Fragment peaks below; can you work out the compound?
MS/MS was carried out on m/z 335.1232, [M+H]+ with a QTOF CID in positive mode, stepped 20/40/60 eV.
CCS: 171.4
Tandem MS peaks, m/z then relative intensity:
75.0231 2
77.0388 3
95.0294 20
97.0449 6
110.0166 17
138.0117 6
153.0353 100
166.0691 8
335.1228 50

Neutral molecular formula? C17H19FN2O2S. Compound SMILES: COc1ccc(F)cc1C(=O)N1CCCC(c2nc(C)cs2)C1.
